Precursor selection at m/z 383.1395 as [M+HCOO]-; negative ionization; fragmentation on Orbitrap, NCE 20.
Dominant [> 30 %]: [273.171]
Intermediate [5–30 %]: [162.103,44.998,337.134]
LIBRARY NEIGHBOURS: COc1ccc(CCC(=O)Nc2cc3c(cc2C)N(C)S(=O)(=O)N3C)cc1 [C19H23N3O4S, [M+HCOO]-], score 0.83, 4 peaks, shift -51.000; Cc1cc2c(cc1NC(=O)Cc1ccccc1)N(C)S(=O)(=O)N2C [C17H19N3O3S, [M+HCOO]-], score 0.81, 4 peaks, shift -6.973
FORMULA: C15H22N4O3S
FRAGMENTS: 337.134 C15H21N4O3S-; 273.171 C15H21N4O-; 162.103 C9H12N3-
SMILES: Cc1cc2c(cc1NC(=O)NC1CCCC1)N(C)S(=O)(=O)N2C
